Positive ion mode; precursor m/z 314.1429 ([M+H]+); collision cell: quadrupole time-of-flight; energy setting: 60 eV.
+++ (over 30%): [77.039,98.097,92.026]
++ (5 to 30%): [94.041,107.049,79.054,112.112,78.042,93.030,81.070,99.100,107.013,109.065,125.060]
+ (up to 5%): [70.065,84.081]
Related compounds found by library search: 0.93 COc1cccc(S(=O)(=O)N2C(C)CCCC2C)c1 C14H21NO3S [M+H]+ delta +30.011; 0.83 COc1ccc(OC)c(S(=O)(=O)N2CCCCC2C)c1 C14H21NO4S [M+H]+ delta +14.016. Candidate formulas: C15H23NO4S (+2.7 ppm), C12H22ClF2N3O2 (-4.0 ppm), C16H16FN5O (+5.5 ppm), C9H24N5O3PS (+6.0 ppm); 32 CHNOPSFCl formulas within 10 ppm. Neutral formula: C15H23NO4S. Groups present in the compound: methoxy, sulfonamide, benzene ring, piperidine. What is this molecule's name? 1-(2,5-dimethoxybenzenesulfonyl)-2,6-dimethylpiperidine. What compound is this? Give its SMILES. CC1CCCC(C)N1S(=O)(=O)c1cc(OC)ccc1OC.
